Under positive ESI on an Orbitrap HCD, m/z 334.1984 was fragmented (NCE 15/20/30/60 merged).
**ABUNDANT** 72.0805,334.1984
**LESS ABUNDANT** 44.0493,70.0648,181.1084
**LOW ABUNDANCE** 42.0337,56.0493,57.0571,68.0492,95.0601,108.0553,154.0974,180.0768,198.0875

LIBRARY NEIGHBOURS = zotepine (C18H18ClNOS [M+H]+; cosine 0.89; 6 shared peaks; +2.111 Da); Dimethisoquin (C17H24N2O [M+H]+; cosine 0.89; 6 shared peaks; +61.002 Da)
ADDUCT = [M+H]+
CANDIDATE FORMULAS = C15H23N7O2 (-0.6 ppm), C12H27ClF3N5 (+1.2 ppm), C14H27N3O6 (+3.4 ppm), C14H27F4NO3 (-4.8 ppm); 11 CHNOPSFCl formulas within 5 ppm
FORMULA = C15H23N7O2
GROUPS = tertiary amine, urea, pyrrolidine, pyrazole
SMILES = n1oc(C)nc1C1CCN(C(=O)Nc2cnn(CCN(C)C)c2)C1
